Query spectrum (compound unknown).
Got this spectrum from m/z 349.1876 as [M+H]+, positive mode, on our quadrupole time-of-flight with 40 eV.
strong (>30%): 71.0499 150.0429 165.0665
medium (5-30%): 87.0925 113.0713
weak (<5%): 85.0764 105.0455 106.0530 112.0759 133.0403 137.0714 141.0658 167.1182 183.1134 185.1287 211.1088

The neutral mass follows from [M+H]+ as 349.1876 - 1.0073 = 348.1803 Da.
Of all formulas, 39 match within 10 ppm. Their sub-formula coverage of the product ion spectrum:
C17H24N4O4 +1.6 ppm, 76%
C11H25N8O3P +4.6 ppm, 77%
C13H20N10O2 +9.3 ppm, 76%
Candidates C17H24N4O4 and C11H25N8O3P share identical fragment coverage; final call C17H24N4O4 (+1.6 ppm, RDBE 8).
Interpretation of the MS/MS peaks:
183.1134 C9H15N2O2+, loss of C8H10N2O2
167.1182 C9H15N2O+, loss of C8H10N2O3
165.0665 C8H9N2O2+, loss of C9H16N2O2
150.0429 C7H6N2O2+, loss of C10H19N2O2
113.0713 C5H9N2O+, loss of C12H16N2O3
87.0925 C4H11N2+, loss of C13H14N2O4
71.0499 C4H7O+, loss of C13H18N4O3
Substructures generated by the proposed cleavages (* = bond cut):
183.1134 *N1CCN(C(=O)C2CCCO2)CC1
165.0665 *C(=O)Nc1cc(C)cnc1OC
87.0925 *N1CCN(*)CC1
71.0499 *C1CCCO1
In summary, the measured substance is COc1ncc(C)cc1NC(=O)N1CCN(C(=O)C2CCCO2)CC1, of composition C17H24N4O4.
